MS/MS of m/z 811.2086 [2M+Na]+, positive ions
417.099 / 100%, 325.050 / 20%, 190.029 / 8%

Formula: C20H18N4O3S
Fragments: 417.099 C20H18N4NaO3S+
Instrument: Bruker timsTOF Pro 2
Collision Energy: 20/40/60 eV combined
Ccs: 281.3
